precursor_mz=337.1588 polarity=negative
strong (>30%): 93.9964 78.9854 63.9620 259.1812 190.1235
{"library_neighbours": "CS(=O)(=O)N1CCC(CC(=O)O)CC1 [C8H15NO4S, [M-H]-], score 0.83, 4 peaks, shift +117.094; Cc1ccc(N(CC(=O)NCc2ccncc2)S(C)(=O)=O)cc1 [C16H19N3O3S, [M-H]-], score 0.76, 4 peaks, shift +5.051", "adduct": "[M-H]-", "candidate_formulas": "C16H28ClFO4 (+0.2 ppm), C17H26N2O3S (-1.0 ppm), C14H24F2N2O5 (+2.2 ppm), C17H29ClF2S (+4.2 ppm); 21 CHNOPSFCl formulas within 5 ppm", "formula": "C17H26N2O3S", "precursor_ion": "C17H25N2O3S-", "smiles": "CCC(NC(=O)C1CCCN(S(C)(=O)=O)C1)c1ccc(C)cc1", "instrument": "Orbitrap ID-X", "collision_energy": "60% (normalized)"}
